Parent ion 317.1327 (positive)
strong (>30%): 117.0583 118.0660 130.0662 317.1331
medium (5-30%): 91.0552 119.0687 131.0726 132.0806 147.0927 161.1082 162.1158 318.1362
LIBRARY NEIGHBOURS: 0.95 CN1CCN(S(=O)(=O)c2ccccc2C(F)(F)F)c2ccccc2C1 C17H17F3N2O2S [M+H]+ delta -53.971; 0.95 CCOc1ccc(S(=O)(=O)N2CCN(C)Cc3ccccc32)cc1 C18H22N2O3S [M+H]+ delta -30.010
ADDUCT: [M+H]+
FORMULA: C17H20N2O2S
SMILES: Cc1cccc(S(=O)(=O)N2CCN(C)Cc3ccccc32)c1
NAME: 4-methyl-1-(3-methylbenzenesulfonyl)-2,3,4,5-tetrahydro-1H-1,4-benzodiazepine
INSTRUMENT: Bruker timsTOF Pro 2
COLLISION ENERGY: 20/40/60 eV combined
CCS: 168.4
